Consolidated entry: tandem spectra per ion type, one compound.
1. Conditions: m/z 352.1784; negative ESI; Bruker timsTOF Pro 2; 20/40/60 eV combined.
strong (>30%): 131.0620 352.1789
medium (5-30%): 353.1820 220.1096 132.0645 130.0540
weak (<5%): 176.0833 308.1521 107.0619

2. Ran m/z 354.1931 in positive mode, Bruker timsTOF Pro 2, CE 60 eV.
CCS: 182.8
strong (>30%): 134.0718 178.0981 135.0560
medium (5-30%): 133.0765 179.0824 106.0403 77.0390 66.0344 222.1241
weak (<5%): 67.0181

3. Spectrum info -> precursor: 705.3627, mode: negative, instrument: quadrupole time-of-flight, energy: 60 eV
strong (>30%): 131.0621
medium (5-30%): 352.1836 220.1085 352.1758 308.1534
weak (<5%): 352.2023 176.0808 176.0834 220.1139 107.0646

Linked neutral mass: 353.1857 from 352.1784 as [M-H]-; 353.1858 from 354.1931 as [M+H]+; 353.1850 from 705.3627 as [2M-H]-
Question: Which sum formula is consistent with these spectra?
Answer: C19H23N5O2
Question: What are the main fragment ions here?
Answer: from the [M+H]+ precursor, 179.0824 C9H11N2O2+; 178.0981 C9H12N3O+; 135.0560 C7H7N2O+; 134.0718 C7H8N3+; 133.0765 C8H9N2+
Question: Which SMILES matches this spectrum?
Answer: Cc1nc2ccccc2n1CCNC(=O)c1n[nH]c2c1CC(C)OC2C
